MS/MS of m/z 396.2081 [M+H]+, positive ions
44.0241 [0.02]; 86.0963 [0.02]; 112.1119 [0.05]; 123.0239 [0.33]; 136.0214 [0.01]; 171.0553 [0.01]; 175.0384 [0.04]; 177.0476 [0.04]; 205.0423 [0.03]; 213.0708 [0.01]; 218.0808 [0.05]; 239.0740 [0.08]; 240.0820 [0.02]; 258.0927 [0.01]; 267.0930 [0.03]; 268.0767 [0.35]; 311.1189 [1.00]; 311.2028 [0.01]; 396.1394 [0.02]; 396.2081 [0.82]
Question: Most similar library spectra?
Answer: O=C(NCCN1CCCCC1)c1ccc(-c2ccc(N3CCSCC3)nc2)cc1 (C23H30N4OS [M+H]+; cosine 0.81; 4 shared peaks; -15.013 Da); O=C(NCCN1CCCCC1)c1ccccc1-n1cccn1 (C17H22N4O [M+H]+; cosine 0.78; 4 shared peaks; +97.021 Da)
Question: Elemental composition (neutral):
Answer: C23H26FN3O2
Question: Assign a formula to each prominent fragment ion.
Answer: 311.1189 C18H16FN2O2+, 268.0767 C16H11FNO2+, 239.0740 C15H10FNO+
Question: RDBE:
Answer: 12
Question: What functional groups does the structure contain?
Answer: amide, tertiary amine, benzene ring, piperidine, aryl fluoride
Question: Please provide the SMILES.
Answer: O=C(NCCN1CCCCC1)c1ccc2c(c1)N(C(=O)c1ccc(F)cc1)CC2
Question: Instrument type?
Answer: Orbitrap ID-X
Question: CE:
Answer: NCE 20/45/60 merged
